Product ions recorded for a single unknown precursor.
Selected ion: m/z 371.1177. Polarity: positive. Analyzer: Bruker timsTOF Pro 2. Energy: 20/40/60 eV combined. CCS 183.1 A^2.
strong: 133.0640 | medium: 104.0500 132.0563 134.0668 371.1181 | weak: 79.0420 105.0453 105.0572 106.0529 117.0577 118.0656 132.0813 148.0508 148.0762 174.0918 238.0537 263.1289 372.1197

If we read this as [M+H]+, the neutral should be 371.1177 - 1.0073 = 370.1104 Da.
Formula: C18H18N4O3S, +1.2 ppm, RDBE 12 (one of 123 candidates at 10 ppm).
Formulas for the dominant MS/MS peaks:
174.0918 C11H12NO+, loss of C7H7N3O2S
148.0762 C9H10NO+, loss of C9H9N3O2S
132.0563 C7H6N3+, loss of C11H13NO3S
118.0656 C8H8N+, loss of C10H11N3O3S
104.0500 C7H6N+, loss of C11H13N3O3S
Observed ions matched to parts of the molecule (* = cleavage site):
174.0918 *c1ccc2c(c1)CC(C)N2C(C)=O
132.0563 *Nc1cccc2cn[nH]c12
Best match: CC(=O)N1c2ccc(S(=O)(=O)Nc3cccc4cn[nH]c34)cc2CC1C [C18H18N4O3S]
